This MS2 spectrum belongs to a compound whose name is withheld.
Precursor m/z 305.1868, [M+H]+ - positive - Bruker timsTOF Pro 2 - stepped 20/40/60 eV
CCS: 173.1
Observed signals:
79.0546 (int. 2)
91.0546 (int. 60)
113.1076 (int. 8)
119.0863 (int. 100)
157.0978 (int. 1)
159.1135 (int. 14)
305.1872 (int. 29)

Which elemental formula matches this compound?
C17H24N2O3
Give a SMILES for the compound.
CC(C(=O)O)N1CCN(C(=O)C(C)(C)c2ccccc2)CC1
Name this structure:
2-[4-(2-methyl-2-phenylpropanoyl)piperazin-1-yl]propanoic acid
